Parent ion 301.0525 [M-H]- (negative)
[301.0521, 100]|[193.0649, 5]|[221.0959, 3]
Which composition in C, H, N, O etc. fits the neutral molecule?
C8H18N2O6S2
Which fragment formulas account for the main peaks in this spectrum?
193.0649 C6H13N2O3S-
2D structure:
O=S(=O)(O)CCN1CCN(CCS(=O)(=O)O)CC1
Annotated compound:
PIPES
Instrument:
Orbitrap ID-X
Energy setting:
NCE 20%
